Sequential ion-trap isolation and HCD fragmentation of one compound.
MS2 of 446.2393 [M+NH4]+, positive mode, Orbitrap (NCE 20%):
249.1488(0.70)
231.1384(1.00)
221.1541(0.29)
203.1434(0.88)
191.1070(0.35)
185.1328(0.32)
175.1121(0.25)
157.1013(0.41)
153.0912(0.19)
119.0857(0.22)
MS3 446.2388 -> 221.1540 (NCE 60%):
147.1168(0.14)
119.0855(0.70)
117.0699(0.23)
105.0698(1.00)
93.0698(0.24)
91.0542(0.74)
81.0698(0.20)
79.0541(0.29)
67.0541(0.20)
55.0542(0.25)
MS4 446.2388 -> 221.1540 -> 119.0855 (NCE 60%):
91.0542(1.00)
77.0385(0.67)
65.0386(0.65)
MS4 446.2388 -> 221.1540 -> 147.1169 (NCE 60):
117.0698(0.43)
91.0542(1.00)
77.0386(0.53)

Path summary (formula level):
C21H36NO9+ -(C7H15NO7)-> C14H21O2+ -(C5H10O2)-> C9H11+
C21H36NO9+ -(C7H15NO7)-> C14H21O2+ -(C3H6O2)-> C11H15+
What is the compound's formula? C21H32O9. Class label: Terpene glycosides. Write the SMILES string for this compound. C=CC1(C)CC(O)C2C(C)C(=O)OC2C1C(C)=COC1OC(CO)C(O)C(O)C1O.
